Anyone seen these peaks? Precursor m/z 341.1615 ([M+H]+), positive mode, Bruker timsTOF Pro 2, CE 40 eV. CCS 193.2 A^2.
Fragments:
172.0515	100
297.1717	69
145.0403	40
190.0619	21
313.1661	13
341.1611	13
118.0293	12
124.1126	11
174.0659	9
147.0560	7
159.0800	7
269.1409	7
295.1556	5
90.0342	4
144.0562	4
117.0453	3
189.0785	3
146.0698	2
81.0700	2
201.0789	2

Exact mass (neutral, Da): 340.1535
Precursor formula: C18H21N4O3+
Main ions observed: 313.1661 C17H21N4O2+; 297.1717 C17H21N4O+; 295.1556 C17H19N4O+; 269.1409 C15H17N4O+; 174.0659 C9H8N3O+; 172.0515 C9H6N3O+; 124.1126 C8H14N+; 118.0293 C7H4NO+
Annotate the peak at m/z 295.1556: C17H19N4O+
NEUTRAL_LOSSES: CO (carbon monoxide) to 313.1661, CO2 (carbon dioxide) to 297.1717, CH2O2 (formic acid (or H2O + CO)) to 295.1556
What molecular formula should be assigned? C18H20N4O3
Number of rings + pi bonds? 11
Which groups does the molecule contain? carboxylic acid; amide; benzene ring; pyrrolidine
Can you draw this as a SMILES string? O=C(O)C1CC2CCCCC2N1C(=O)c1ccc(-n2cncn2)cc1
